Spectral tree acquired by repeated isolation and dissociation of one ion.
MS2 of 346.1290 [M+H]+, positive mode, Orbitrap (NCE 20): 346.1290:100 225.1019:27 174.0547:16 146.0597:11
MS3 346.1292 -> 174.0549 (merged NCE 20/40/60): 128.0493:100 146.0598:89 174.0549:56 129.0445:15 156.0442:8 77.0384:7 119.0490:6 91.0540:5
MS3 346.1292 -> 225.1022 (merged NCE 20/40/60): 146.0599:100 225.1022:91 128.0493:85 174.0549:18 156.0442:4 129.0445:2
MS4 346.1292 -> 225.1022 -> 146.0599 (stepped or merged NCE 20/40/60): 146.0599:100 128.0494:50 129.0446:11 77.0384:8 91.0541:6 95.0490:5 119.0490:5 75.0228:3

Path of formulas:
C19H16N5O2+ -(C5H3N3O)-> C14H13N2O+
{"formula": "C19H15N5O2", "smiles": "N#Cc1nccnc1OC1CCN(C(=O)c2nccc3ccccc23)C1"}
